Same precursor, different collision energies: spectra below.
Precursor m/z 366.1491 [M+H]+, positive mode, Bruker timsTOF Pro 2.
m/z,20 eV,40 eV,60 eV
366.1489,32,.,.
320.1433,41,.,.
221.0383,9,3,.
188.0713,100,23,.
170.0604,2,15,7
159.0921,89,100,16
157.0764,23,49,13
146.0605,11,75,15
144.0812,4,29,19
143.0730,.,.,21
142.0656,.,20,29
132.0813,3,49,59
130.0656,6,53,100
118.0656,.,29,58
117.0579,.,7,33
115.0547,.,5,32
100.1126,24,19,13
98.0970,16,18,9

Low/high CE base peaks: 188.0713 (C11H10NO2+) / 130.0656 (C9H8N+).
Which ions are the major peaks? 320.1433 C16H22N3O2S+, 188.0713 C11H10NO2+, 170.0604 C11H8NO+, 159.0921 C10H11N2+, 157.0764 C10H9N2+, 144.0812 C10H10N+, 143.0730 C10H9N+, 142.0656 C10H8N+. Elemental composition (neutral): C17H23N3O4S. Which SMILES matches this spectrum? CC1CCN(S(=O)(=O)NC(Cc2c[nH]c3ccccc23)C(=O)O)CC1. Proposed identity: (2R)-3-(1H-indol-3-yl)-2-{[(4-methylpiperidin-1-yl)sulfonyl]amino}propanoic acid.
